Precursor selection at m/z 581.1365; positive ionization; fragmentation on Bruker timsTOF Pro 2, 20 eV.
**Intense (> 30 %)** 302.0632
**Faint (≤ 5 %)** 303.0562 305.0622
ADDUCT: [2M+Na]+
FORMULA: C14H14FNO2S
PRECURSOR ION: C28H28F2N2NaO4S2+
